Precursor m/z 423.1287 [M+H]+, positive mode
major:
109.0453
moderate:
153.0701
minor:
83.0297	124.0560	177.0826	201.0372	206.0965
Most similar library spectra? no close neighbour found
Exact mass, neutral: 422.1213
Write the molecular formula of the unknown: C22H19FN4O2S
Structure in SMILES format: Cc1c(NS(=O)(=O)c2cccc(-c3ccccc3)c2)nnn1Cc1cccc(F)c1
Instrument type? Bruker timsTOF Pro 2
Collision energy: 40 eV
CCS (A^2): 199.8
